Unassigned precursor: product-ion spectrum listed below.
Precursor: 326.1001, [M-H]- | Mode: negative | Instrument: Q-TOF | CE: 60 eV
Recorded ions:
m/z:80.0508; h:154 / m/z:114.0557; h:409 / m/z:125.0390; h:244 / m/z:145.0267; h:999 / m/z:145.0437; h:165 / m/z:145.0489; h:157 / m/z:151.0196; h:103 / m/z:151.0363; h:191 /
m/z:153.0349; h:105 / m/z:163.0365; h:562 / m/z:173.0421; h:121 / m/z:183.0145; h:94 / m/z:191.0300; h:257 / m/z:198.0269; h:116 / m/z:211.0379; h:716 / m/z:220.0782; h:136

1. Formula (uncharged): C16H16F3NO3
2. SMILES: O=C(O)C1CCCN1C(=O)C1CC1c1ccc(C(F)(F)F)cc1
3. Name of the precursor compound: (2R)-1-{2-[4-(trifluoromethyl)phenyl]cyclopropanecarbonyl}pyrrolidine-2-carboxylic acid
